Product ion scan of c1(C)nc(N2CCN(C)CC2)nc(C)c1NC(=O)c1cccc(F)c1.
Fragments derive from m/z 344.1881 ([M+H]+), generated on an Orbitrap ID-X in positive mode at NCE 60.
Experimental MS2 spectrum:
58.065|11% <C3H8N+>,
84.080|9% <C5H10N+>,
123.024|46% <C7H4FO+>,
124.086|13% <C6H10N3+>,
147.079|6% <C8H9N3+>,
148.087|26% <C8H10N3+>,
163.098|31% <C8H11N4+>,
164.105|100% <C8H12N4+>,
166.097|14%,
269.120|25% <C15H14FN4+>,
287.130|88% <C15H16FN4O+>,
287.167|4% <C16H20FN4+>
